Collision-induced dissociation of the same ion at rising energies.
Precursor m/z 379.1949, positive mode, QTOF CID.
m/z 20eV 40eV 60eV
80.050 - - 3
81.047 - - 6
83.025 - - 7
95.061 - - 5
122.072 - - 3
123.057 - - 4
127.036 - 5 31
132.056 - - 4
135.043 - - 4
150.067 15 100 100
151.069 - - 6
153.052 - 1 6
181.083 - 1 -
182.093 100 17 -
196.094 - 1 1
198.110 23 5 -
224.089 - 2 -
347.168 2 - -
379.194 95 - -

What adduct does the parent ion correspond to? [M+H]+
Deduce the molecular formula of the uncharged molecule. C19H24F2N4O2
Proposed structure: COCCc1cc(NC(=O)N2CCCC(c3cc(F)ccc3F)C2)n(C)n1
Molecule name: 3-(2,5-difluorophenyl)-N-[3-(2-methoxyethyl)-1-methyl-1H-pyrazol-5-yl]piperidine-1-carboxamide
